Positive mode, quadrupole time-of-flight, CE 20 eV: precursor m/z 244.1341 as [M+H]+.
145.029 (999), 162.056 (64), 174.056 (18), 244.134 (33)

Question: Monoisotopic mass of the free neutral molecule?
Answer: 243.1259
Question: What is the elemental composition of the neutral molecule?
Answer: C15H17NO2
Question: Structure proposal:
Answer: CC(C)C1CC1NC(=O)c1coc2ccccc12
